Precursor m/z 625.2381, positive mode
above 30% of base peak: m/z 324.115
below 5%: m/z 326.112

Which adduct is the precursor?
[2M+Na]+
Best-fit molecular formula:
C16H19N3OS
Write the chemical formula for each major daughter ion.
324.115 C16H19N3NaOS+
MS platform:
Bruker timsTOF Pro 2
Collision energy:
20 eV
CCS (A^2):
251.2
